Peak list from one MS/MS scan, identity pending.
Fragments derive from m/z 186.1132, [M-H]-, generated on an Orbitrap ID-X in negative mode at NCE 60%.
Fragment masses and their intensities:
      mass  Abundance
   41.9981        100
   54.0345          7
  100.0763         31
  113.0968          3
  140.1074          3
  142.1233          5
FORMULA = C9H17NO3
SMILES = CC(C)(C)C(=O)NCCCC(=O)O
NAME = Pivagabine
